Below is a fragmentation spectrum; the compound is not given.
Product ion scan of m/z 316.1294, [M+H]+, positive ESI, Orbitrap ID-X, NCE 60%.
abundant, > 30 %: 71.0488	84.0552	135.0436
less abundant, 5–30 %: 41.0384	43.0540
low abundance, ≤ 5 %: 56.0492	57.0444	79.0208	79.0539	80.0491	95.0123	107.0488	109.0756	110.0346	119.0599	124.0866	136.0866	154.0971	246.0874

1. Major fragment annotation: 135.0436 C8H7O2+; 84.0552 C3H6N3+; 71.0488 C4H7O+; 43.0540 C3H7+; 41.0384 C3H5+
2. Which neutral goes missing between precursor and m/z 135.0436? C8H11N3O2
3. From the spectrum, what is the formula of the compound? C16H17N3O4
4. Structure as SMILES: O=C(Cc1ccc2c(c1)OCO2)Nc1cnn(C2CCOC2)c1
